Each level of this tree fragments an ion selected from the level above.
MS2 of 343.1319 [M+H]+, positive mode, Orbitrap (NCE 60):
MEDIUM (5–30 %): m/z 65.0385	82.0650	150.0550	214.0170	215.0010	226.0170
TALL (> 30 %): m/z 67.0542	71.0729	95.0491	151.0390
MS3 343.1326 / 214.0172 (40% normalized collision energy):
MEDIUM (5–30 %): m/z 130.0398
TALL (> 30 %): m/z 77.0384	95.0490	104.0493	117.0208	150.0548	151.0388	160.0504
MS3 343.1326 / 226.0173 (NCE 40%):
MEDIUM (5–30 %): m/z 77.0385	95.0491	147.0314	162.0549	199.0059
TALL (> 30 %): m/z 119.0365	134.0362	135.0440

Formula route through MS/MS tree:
C15H23N2O5S+, minus C7H15NO gives C8H8NO4S+
C15H23N2O5S+, minus C6H15NO gives C9H8NO4S+
{"formula": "C15H22N2O5S", "smiles": "COc1ccc(C(=O)O)c(S(=O)(=O)NCC2CC(N(C)C)C2)c1"}
